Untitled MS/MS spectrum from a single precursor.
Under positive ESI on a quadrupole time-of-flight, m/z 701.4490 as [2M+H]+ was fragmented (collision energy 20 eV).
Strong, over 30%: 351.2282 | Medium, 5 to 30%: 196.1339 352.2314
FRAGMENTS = 351.2282 C19H31N2O4+, 196.1339 C11H18NO2+
FORMULA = C19H30N2O4
SMILES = CC(C)(C)CC(=O)N1CCCC1C(=O)N1CCC2(CC1)CC2C(=O)O
NAME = 6-[1-(3,3-dimethylbutanoyl)pyrrolidine-2-carbonyl]-6-azaspiro[2.5]octane-1-carboxylic acid
